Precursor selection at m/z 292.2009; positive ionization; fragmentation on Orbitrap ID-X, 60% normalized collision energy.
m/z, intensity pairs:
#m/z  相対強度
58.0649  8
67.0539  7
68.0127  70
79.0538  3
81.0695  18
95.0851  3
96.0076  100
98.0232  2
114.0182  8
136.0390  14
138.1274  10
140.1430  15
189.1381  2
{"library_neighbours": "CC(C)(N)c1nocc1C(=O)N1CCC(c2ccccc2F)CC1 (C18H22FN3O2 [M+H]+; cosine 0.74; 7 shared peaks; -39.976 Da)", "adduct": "[M+H]+", "candidate_formulas": "C9H22FN9O (+1.7 ppm), C16H25N3O2 (-3.6 ppm), C14H24F3N3 (+4.8 ppm); 4 CHNOPSFCl formulas within 5 ppm", "formula": "C16H25N3O2", "fragments": "96.0076 C4H2NO2+; 81.0695 C6H9+; 68.0127 C3H2NO+", "groups": "amide, primary amine, pyrrolidine", "smiles": "CC(C)(N)c1nocc1C(=O)N1CCC2(CCCCC2)C1"}
